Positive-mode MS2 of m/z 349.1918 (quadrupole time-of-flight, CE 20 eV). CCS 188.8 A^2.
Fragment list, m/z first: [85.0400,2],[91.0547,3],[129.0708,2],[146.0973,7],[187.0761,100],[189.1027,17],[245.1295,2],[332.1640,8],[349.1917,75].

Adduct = [M+H]+
Precursor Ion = C22H25N2O2+
Fragments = 332.1640 C22H22NO2+; 189.1027 C11H13N2O+; 187.0761 C12H11O2+; 146.0973 C10H12N+; 91.0547 C7H7+
Neutral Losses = H3N (ammonia) to 332.1640
Formula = C22H24N2O2
Rdbe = 12
Smiles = Cc1ccc(C)c2c(C)c(C(=O)N3CC(N)C(c4ccccc4)C3)oc12
